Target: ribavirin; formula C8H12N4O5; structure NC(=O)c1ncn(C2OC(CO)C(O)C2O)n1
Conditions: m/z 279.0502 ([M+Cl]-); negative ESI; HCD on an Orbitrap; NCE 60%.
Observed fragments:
above 30% of base peak: 41.998 [CNO-],68.025 [C2H2N3-],111.031 [C3H3N4O-]
